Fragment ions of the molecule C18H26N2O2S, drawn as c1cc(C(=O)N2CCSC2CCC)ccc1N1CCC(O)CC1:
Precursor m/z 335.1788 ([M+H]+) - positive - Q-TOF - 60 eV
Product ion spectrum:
**> 30 %** 105.058 [C7H7N+] 119.074 [C8H9N+] 132.045 [C8H6NO+] 132.082 [C9H10N+] 146.061 [C9H8NO+] 159.105 [C11H13N+] 161.071 [C9H9N2O+] 175.087 [C10H11N2O+] 177.115 [C11H15NO+]
**5–30 %** 104.050 [C7H6N+] 133.052 [C8H7NO+] 233.128 [C13H17N2O2+]
Ion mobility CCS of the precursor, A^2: 191.6
